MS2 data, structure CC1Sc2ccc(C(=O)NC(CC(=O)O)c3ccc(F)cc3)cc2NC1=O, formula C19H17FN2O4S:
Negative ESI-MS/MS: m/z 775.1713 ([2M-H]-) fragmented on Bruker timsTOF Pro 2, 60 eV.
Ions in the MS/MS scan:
peak 165.036 5 | peak 178.033 19 | peak 221.039 100 | peak 343.092 2
CCS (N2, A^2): 262.1
